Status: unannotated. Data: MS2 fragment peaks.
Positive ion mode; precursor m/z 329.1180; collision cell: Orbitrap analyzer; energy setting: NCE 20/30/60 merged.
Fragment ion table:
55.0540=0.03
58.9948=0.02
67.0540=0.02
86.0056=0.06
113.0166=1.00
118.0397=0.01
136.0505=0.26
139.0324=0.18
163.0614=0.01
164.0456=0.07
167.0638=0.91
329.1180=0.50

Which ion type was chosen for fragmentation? [M+H]+. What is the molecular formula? C15H16N6OS. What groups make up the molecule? amide, aniline nitrogen, pyridine, piperidine, imidazole, thiazole. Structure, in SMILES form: c1csc(N2CCC(NC(=O)c3ccc4[nH]cnc4n3)CC2)n1.
